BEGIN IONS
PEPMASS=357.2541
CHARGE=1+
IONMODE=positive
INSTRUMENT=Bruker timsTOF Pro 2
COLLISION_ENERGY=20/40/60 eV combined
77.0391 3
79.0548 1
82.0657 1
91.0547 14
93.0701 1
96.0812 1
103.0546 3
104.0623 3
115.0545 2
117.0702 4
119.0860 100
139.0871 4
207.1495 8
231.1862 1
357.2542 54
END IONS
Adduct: [M+H]+
Formula: C22H32N2O2
Groups: amide, methoxy, tertiary amine, benzene ring, pyrrolidine
Smiles: C(=O)(CC1(OC)CCC1)N1CC2(CCN(Cc3cc(C)cc(C)c3)C2)C1
